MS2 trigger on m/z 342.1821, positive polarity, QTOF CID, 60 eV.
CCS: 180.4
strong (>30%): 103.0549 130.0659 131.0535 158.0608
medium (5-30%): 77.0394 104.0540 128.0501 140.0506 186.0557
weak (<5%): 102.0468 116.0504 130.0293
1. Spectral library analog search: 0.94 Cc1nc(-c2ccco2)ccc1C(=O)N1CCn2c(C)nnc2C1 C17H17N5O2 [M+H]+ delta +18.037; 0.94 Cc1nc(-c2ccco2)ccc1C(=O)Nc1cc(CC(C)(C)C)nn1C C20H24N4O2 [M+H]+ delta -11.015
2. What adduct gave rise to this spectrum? [M+H]+
3. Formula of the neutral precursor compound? C19H23N3O3
4. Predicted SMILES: CCC(=O)NC1CCCN(C(=O)c2ccc(-c3ccco3)nc2C)C1
